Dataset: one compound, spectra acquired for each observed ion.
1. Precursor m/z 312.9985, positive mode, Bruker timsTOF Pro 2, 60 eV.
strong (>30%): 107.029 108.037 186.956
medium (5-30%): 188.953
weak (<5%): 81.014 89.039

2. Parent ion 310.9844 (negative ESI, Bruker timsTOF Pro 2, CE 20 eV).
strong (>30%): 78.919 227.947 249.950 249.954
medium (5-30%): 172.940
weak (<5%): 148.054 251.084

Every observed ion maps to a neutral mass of 311.9912 from 312.9985 as [M+H]+, 311.9917 from 310.9844 as [M-H]-.
formula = C12H10BrFN2O2
fragments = from the [M+H]+ precursor, 186.956 C7H5BrF+; 108.037 C7H5F+; 107.029 C7H4F+
smiles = C(=O)(NCc1cc(Br)ccc1F)c1cc(C)no1
